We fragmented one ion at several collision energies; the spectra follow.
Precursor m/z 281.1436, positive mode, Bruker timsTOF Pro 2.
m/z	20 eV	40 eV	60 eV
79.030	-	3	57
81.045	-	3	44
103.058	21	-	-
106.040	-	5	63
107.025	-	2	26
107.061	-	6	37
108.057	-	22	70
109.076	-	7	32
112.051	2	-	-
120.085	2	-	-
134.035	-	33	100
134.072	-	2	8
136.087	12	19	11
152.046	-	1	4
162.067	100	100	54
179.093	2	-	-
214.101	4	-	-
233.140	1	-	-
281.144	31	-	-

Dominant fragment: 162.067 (C8H8N3O+) at low energy, 134.035 (C6H4N3O+) at high energy.
{"adduct": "[M+H]+", "fragments": "162.067 C8H8N3O+, 136.087 C7H10N3+, 134.035 C6H4N3O+, 108.057 C5H6N3+, 107.061 C6H7N2+, 107.025 C5H3N2O+, 106.040 C5H4N3+, 103.058 C5H11S+", "formula": "C13H20N4OS", "smiles": "O=C(Nc1cnc(C2CC2)nc1)NC(CC)CSC", "name": "1-(2-cyclopropylpyrimidin-5-yl)-3-[1-(methylsulfanyl)butan-2-yl]urea"}
